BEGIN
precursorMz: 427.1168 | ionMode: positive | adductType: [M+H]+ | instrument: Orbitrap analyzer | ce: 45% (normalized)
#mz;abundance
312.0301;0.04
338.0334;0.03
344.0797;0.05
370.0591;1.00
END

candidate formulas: C21H19ClN4O4 (+0.1 ppm), C20H19N4O5P (+0.5 ppm), C13H29Cl2FN4O2S2 (+0.5 ppm), C17H17F3N6O2S (+2.2 ppm); 136 CHNOPSFCl formulas within 5 ppm
formula: C21H19ClN4O4
precursor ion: C21H20ClN4O4+
class: Quinoline carboxamides
smiles: COc1cc2nccc(Oc3ccc(NC(=O)NC4CC4)c(Cl)c3)c2cc1C(N)=O
name: Lenvatinib
